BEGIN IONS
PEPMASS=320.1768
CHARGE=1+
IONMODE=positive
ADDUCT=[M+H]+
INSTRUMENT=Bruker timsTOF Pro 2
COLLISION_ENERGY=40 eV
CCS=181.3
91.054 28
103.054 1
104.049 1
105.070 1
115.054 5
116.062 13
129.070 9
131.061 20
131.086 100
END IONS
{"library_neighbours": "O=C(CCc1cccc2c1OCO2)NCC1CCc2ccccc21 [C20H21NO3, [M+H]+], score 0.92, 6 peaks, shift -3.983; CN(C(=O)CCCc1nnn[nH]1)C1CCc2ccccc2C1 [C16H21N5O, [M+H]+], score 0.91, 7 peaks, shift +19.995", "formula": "C20H21N3O", "fragments": "131.086 C10H11+, 131.061 C8H7N2+, 91.054 C7H7+", "groups": "amide; benzene ring; imidazole", "smiles": "Cc1cccc(C2(C(=O)N(C)Cc3nc4ccccc4[nH]3)CC2)c1", "name": "N-[(1H-1,3-benzodiazol-2-yl)methyl]-N-methyl-1-(3-methylphenyl)cyclopropane-1-carboxamide"}
